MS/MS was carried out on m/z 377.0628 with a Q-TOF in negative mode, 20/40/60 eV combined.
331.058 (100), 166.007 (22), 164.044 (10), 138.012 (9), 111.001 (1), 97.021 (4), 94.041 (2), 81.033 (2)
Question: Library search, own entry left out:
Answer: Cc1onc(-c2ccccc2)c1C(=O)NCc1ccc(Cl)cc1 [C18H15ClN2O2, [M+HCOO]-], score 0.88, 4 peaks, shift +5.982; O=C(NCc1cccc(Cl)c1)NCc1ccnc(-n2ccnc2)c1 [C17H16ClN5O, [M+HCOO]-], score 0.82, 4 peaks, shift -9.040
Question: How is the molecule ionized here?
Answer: [M+HCOO]-
Question: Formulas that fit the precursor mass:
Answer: C13H20ClF3S2 (-0.3 ppm), C13H12ClF3N4O (-1.7 ppm), C16H8N6O3 (-3.6 ppm), C12H17F4O2PS (+6.9 ppm), C13H14F6OS (-7.1 ppm); 101 CHNOPSFCl formulas within 10 ppm
Question: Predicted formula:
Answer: C13H12ClF3N4O
Question: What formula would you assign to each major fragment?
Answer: 331.058 C13H11ClF3N4O-; 166.007 C8H5ClNO-; 164.044 C5H5F3N3-
Question: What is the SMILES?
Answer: c1cc(CNC(=O)Nc2cnn(CC(F)(F)F)c2)ccc1Cl
Question: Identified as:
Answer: 1-[(4-chlorophenyl)methyl]-3-[1-(2,2,2-trifluoroethyl)-1H-pyrazol-4-yl]urea
